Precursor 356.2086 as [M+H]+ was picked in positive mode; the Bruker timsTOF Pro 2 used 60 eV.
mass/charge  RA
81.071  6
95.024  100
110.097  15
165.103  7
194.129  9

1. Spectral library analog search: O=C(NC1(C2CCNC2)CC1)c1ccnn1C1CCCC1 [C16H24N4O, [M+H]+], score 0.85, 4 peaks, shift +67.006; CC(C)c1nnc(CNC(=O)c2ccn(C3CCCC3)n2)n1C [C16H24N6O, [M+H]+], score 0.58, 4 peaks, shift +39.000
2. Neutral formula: C19H25N5O2
3. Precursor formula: C19H26N5O2+
4. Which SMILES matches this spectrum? c1cc(C(=O)N2CC3CCCC3(c3nc(C)no3)C2)n(C2CCCC2)n1
